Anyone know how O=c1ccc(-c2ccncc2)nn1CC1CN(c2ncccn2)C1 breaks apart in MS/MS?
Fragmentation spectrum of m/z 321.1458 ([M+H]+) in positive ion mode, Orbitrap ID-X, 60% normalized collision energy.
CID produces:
M/Z;rel_int;ion
81.0442;6;C4H5N2+
97.0391;7;C4H5N2O+
104.0491;3;
108.0551;100;C5H6N3+
131.0599;4;C8H7N2+
132.0439;15;C8H6NO+
148.0864;43;C8H10N3+
158.0707;3;C9H8N3+
174.0658;5;C9H8N3O+
186.0658;8;C10H8N3O+
198.1022;3;C12H12N3+
226.0972;8;C13H12N3O+
